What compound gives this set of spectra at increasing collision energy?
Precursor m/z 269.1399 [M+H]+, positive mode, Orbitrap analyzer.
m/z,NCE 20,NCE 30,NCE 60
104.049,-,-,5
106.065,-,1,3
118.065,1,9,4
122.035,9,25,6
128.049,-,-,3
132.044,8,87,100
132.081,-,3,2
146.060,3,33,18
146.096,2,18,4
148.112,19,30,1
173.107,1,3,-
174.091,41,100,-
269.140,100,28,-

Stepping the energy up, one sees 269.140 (C15H17N4O+) lose its lead to 132.044 (C8H6NO+).
Fragments	174.091 C11H12NO+, 148.112 C10H14N+, 146.096 C10H12N+, 146.060 C9H8NO+, 132.044 C8H6NO+, 122.035 C5H4N3O+
Formula	C15H16N4O
Smiles	O=C(Nc1cccnn1)N1CCCCc2ccccc21
